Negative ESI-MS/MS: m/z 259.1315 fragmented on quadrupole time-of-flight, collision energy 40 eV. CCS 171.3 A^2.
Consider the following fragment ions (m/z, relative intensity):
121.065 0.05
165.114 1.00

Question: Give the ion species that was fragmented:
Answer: [M-H]-
Question: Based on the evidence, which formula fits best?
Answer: C12H16N6O
Question: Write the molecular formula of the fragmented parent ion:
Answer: C12H15N6O-
Question: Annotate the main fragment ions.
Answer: 165.114 C8H13N4-
Question: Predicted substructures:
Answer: amide, piperidine, pyrazole
Question: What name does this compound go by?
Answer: 2-(5-methyl-1H-1,2,4-triazol-3-yl)-1-(1H-pyrazole-4-carbonyl)piperidine
Question: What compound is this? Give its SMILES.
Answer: Cc1nc(C2CCCCN2C(=O)c2cn[nH]c2)n[nH]1
